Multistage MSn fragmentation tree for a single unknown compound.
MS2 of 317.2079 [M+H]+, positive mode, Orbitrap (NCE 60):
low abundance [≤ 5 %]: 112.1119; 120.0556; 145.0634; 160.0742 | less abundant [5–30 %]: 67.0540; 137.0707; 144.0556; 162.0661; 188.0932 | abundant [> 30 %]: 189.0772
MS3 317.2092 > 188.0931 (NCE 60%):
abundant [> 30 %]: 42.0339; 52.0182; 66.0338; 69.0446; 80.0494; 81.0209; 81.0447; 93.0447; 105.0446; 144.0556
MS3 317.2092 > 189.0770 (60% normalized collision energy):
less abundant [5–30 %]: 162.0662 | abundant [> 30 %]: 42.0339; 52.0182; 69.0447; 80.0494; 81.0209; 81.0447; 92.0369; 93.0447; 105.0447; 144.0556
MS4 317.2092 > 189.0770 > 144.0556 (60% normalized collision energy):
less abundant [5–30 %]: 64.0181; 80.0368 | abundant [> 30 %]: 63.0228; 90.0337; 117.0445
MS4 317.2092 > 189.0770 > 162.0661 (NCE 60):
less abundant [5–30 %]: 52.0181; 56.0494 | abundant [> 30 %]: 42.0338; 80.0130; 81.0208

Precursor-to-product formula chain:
C16H25N6O+ -(C7H15NO)-> C9H10N5+
C16H25N6O+ -(C7H16N2)-> C9H9N4O+ -(CH3NO)-> C8H6N3+
C16H25N6O+ -(C7H16N2)-> C9H9N4O+ -(CHN)-> C8H8N3O+
- Anyone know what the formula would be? C16H24N6O
- Which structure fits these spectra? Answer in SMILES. Cc1nn(C)c(-n2cccn2)c1C(=O)NC1CCCC1N(C)C
